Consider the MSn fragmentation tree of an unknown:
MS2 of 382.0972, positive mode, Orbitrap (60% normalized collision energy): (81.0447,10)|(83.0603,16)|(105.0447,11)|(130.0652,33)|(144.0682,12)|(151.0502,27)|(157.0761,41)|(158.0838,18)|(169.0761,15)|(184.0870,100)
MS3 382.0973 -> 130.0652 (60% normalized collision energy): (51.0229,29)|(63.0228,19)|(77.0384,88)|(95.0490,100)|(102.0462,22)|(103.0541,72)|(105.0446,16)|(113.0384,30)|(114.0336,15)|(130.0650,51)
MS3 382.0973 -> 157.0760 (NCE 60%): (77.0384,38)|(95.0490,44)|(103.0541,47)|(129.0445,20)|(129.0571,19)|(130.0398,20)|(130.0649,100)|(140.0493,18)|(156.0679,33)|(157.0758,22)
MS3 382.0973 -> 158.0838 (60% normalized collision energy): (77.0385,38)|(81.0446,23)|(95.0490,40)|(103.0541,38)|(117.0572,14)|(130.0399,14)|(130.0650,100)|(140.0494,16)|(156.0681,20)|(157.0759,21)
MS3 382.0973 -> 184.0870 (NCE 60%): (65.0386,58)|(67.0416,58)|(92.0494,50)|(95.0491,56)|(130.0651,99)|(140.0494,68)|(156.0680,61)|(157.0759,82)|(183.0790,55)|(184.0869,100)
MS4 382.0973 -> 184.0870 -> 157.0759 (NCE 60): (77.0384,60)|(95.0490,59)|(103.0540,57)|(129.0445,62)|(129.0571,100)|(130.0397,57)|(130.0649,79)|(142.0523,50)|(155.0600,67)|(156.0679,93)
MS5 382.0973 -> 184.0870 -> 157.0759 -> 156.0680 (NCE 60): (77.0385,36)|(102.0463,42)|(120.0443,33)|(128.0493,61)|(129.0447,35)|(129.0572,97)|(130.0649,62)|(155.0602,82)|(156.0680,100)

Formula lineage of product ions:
C18H16N5O3S+ -(C8H7N3O3S)-> C10H9N2+
C18H16N5O3S+ -(C8H6N3O3S)-> C10H10N2+
C18H16N5O3S+ -(C7H6N2O3S)-> C11H10N3+ -(CHN)-> C10H9N2+ -(H)-> C10H8N2+
{"adduct": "[M+H]+", "formula": "C18H15N5O3S", "smiles": "n1cc2c(n1-c1ccccc1)CN(S(=O)(=O)c1ccc3[nH]c(=O)[nH]c3c1)C2"}
